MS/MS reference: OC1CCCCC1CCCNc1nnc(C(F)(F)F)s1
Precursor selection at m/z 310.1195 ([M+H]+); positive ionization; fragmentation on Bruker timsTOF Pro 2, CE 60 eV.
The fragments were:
medium [5–30 %]: 182.0004	67.0545	77.0387	152.9736	95.0858	169.9998
large [> 30 %]: 81.0701	79.0543
